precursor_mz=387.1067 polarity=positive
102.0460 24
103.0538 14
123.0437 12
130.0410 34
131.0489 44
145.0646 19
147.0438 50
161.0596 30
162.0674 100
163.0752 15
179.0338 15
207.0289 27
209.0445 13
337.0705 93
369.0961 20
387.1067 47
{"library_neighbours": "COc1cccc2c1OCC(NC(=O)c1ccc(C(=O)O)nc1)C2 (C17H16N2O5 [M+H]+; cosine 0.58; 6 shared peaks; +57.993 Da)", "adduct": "[M+H]+", "formula": "C20H18O8", "class": "Coumarinolignans", "name": "Cleomiscosin A", "smiles": "COc1cc(C2Oc3c(OC)cc4ccc(=O)oc4c3OC2CO)ccc1O", "instrument": "Orbitrap ID-X", "collision_energy": "stepped or merged NCE 20/30/60"}
